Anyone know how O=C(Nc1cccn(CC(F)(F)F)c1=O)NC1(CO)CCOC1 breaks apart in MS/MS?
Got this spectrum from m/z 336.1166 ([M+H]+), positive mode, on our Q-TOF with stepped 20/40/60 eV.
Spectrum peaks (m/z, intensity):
strong (>30%): 193.059
medium (5-30%): 83.051 101.061 143.042 173.052 174.057 219.037
